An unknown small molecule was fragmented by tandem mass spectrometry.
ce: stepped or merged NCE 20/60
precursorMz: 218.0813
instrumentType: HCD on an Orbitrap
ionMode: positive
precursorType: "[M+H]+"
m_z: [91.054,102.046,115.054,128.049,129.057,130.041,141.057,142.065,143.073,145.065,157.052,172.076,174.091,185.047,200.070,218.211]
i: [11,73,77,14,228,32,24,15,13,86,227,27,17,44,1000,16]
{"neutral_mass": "217.0739", "precursor_ion": "C12H12NO3+", "fragments": "200.070 C12H10NO2+, 185.047 C11H7NO2+, 157.052 C10H7NO+, 129.057 C9H7N+", "neutral_losses": "H2O (water) to 200.070", "formula": "C12H11NO3", "rdbe": "8", "groups": "carboxylic acid; methoxy; benzene ring", "smiles": "COc1cccc(-c2c[nH]cc2C(=O)O)c1"}
